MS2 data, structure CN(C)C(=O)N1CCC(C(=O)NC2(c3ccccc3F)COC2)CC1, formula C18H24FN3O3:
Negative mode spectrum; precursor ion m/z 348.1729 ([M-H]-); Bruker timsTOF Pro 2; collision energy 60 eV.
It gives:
# strong (> 30 %)
113.0721 117.0342 118.0284 119.0503
# medium (5–30 %)
93.0354 95.0299 106.0682 107.0625 135.0590 180.1142 180.1168
